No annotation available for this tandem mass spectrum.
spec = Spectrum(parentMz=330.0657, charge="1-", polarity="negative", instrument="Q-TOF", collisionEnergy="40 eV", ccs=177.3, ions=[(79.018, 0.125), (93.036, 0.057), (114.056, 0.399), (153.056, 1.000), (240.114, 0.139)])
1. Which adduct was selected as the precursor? [M-H]-
2. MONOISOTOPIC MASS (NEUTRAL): 331.0726
3. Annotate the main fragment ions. 153.056 C8H9O3-; 114.056 C5H8NO2-; 79.018 C5H3O-
4. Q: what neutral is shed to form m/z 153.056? C5H7NO4S
5. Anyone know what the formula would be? C13H17NO7S
6. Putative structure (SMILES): COC(=O)c1c(C)oc(C)c1S(=O)(=O)N1CCCC1C(=O)O
